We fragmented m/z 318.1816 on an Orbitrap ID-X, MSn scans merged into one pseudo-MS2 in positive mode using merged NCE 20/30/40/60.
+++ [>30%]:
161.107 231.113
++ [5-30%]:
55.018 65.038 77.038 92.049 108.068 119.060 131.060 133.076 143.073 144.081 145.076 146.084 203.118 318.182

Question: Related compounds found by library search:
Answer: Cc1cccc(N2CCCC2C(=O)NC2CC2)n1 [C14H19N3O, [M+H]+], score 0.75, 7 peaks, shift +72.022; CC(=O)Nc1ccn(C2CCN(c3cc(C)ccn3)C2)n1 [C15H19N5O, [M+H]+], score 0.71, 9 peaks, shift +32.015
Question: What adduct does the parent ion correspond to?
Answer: [M+H]+
Question: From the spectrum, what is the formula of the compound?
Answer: C17H23N3O3
Question: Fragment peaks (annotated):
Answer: 231.113 C13H15N2O2+; 161.107 C10H13N2+; 144.081 C10H10N+
Question: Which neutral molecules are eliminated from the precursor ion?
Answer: C4H9NO (morpholine) to 231.113
Question: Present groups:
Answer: amide; lactam; aniline nitrogen; benzene ring; morpholine
Question: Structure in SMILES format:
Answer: N1c2ccccc2N(CCC(=O)N2CCOCC2)C(=O)C1(C)C
